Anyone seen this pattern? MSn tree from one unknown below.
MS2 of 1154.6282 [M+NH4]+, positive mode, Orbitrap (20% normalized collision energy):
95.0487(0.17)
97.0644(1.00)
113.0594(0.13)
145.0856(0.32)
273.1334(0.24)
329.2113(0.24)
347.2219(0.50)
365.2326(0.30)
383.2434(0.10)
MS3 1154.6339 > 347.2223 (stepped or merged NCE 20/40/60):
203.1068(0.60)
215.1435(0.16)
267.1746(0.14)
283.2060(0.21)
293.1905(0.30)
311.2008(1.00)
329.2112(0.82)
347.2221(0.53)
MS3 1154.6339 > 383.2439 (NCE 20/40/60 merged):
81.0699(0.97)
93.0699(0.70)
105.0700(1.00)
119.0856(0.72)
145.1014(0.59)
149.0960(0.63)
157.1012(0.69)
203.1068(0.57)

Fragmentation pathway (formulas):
C55H96NO24+ -(C34H65NO20)-> C21H31O4+
C55H96NO24+ -(C34H61NO18)-> C21H35O6+
Formula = C55H92O24
Class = Lipids and lipid-like molecules > Steroids and steroid derivatives > Steroidal glycosides
Smiles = C1(OC2C(C)OC(OC3CCC4(C)C(=CCC5(O)C4C(O)C(O)C4(C)C(C(C)O)CCC54O)C3)CC2OC)CC(OC)C(OC2CC(OC)C(OC3OC(C)C(OC4OC(CO)C(O)C(O)C4O)C(OC)C3O)C(C)O2)C(C)O1
